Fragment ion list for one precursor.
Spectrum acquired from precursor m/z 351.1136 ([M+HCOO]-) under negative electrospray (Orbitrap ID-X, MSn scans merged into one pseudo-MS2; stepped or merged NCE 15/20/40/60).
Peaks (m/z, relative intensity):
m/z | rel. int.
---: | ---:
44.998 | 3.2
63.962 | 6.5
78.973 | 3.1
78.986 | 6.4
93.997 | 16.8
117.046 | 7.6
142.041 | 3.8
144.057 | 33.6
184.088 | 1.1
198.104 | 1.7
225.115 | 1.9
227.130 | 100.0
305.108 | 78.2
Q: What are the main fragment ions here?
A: 305.108 C14H17N4O2S-; 227.130 C13H15N4-; 144.057 C8H6N3-; 142.041 C8H4N3-; 93.997 CH4NO2S-; 78.986 CH3O2S-; 78.973 HNO2S-; 63.962 O2S-
Q: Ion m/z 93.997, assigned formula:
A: CH4NO2S-
Q: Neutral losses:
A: CH2O2 (formic acid from the adduct) to 305.108
Q: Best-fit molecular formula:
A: C14H18N4O2S
Q: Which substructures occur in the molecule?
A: sulfonamide; benzene ring; pyrrolidine; pyrimidine
Q: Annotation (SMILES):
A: CS(=O)(=O)N1CCC(CNc2ncnc3ccccc23)C1
